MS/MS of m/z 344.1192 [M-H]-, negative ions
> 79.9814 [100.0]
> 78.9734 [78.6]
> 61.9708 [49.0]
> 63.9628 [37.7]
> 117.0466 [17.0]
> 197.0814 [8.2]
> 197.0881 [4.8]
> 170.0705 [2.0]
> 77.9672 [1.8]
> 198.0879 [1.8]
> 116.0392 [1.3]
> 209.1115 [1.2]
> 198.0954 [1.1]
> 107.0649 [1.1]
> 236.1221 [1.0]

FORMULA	C16H19N5O2S
FRAGMENTS	197.0814 C11H9N4-, 79.9814 H2NO2S-, 78.9734 HNO2S-, 63.9628 O2S-, 61.9708 NOS-
SMILES	Cc1cc2nc(N3CCC(S(N)(=O)=O)CC3)c3ccccc3n2n1
INSTRUMENT	Bruker timsTOF Pro 2
COLLISION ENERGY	60 eV
CCS	190.2
